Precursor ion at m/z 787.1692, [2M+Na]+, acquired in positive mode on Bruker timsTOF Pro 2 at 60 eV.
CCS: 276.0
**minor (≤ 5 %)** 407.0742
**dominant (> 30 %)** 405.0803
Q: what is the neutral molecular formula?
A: C18H17ClF2N2O3
